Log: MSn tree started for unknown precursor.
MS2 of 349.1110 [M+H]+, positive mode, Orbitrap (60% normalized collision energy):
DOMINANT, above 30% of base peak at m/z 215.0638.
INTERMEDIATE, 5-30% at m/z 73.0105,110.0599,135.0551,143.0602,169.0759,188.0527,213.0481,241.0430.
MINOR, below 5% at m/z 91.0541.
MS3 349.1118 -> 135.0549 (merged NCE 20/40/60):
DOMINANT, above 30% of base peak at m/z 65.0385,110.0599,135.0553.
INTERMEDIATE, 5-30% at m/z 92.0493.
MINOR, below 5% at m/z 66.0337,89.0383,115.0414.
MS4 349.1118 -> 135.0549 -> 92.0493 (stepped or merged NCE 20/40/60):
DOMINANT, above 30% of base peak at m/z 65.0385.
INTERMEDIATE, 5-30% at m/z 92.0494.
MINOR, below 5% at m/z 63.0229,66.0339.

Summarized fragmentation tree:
C19H17N4OS+ -(C12H10N2S)-> C7H7N2O+ -(CHNO)-> C6H6N+
1. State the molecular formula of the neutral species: C19H16N4OS
2. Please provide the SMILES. Cc1ccnc(NC(=O)c2sc3nc(-c4ccccc4)cn3c2C)c1
3. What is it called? SDCCGSBI-0133601.P001
